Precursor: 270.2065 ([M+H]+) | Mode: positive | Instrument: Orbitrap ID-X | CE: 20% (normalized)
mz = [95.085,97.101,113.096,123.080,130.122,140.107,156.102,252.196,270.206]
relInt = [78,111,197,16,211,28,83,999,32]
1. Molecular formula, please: C15H27NO3
2. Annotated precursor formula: C15H28NO3+
3. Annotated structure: CC(NC(=O)CC1(O)CCCCC1)C1CCOCC1
4. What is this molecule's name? 2-(1-hydroxycyclohexyl)-N-[1-(oxan-4-yl)ethyl]acetamide
